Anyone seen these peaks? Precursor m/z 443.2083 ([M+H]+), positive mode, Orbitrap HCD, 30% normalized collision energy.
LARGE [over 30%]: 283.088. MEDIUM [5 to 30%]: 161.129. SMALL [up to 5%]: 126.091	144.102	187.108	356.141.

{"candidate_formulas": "C18H28ClFN8O2 (+0.6 ppm), C23H27FN4O4 (-1.4 ppm), C16H24F2N10O3 (+2.1 ppm), C16H32F5N2O4P (-2.2 ppm), C12H28F5N8O2P (+3.9 ppm); 78 CHNOPSFCl formulas within 5 ppm", "formula": "C23H27FN4O4", "fragments": "283.088 C16H12FN2O2+, 161.129 C7H17N2O2+", "smiles": "Cc1[nH]c(C=C2C(=O)Nc3ccc(F)cc32)c(C)c1C(=O)NCC(O)CN1CCOCC1"}
